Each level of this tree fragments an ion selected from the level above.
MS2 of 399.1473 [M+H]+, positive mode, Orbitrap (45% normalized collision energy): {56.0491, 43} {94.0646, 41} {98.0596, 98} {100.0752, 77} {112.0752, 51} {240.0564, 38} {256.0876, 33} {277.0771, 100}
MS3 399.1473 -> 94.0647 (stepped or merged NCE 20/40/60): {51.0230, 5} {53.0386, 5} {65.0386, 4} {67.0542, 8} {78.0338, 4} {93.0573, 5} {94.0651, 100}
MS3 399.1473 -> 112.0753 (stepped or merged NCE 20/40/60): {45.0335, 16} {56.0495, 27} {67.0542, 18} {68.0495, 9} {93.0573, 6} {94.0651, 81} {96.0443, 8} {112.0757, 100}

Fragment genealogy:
C20H20FN4O4+ -(C14H12FN3O4)-> C6H8N+
C20H20FN4O4+ -(C14H10FN3O3)-> C6H10NO+
1. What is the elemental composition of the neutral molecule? C20H19FN4O4
2. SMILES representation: N#Cc1c(N2CC3NCCOC3C2)c(F)cc2c(=O)c(C(=O)O)cn(C3CC3)c12
3. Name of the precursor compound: Finafloxacin
